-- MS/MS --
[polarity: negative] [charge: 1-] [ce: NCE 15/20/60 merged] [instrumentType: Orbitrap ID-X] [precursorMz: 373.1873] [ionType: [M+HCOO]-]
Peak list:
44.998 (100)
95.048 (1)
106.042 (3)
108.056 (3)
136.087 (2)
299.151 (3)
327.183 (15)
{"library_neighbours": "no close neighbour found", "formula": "C18H24N4O2", "smiles": "CCOc1ccccc1CCNC(=O)C1CCc2nc(C)nn2C1"}
